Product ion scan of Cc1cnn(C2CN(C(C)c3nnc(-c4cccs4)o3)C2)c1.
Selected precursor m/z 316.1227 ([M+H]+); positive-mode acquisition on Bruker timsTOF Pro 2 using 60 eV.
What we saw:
67.0415 | 8%; 80.0491 | 8%; 82.0650 | 100%; 83.0596 | 2%; 94.0651 | 12%; 95.0601 | 12%; 110.9899 | 35%; 121.0766 | 53%; 164.1174 | 4%
